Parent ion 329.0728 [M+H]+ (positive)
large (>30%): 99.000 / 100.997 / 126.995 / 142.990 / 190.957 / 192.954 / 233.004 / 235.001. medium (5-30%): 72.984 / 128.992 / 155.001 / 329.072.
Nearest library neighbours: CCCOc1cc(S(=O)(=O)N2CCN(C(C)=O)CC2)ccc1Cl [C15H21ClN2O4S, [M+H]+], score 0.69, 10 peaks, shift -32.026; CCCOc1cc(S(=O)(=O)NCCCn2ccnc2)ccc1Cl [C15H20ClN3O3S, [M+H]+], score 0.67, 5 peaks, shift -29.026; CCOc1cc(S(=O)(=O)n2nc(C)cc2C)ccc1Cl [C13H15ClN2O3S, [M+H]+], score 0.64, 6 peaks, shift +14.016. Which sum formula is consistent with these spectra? C14H17ClN2O3S. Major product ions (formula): 233.004 C9H10ClO3S+, 190.957 C6H4ClO3S+, 99.000 C5H4Cl+. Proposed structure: CCCOc1cc(S(=O)(=O)n2nc(C)cc2C)ccc1Cl. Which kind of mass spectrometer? Bruker timsTOF Pro 2. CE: 20/40/60 eV combined. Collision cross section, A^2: 174.8.
